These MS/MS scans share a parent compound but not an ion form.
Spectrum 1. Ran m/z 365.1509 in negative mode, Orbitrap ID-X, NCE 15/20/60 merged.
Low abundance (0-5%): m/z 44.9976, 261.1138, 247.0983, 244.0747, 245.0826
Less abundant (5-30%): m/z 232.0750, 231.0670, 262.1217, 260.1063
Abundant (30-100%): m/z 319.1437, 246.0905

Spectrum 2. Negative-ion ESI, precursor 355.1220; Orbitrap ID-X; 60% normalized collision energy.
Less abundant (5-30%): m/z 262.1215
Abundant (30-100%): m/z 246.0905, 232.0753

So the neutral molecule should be 320.1527 from 365.1509 as [M+HCOO]-, 320.1526 from 355.1220 as [M+Cl]-.
From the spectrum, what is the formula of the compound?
C20H20N2O2
Fragment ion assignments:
from the [M+HCOO]- precursor, 319.1437 C20H19N2O2-
Resolved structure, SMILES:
COc1cccc(-c2[nH]c3ccccc3c2C2CCC(=O)N2C)c1
